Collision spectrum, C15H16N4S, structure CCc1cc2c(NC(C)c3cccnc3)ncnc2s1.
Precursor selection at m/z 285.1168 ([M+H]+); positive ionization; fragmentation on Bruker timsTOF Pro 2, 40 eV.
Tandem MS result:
Peak m/z;RelativeIntensity;assignment
77.039;2.5;C6H5+
78.034;5.4;C5H4N+
79.054;2.0;
106.066;38.0;C7H8N+
148.009;5.2;C7H4N2S+
153.049;3.8;
163.033;30.9;C8H7N2S+
165.036;45.1;C7H7N3S+
180.060;100.0;C8H10N3S+
182.056;5.2;
Collision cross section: 170.9
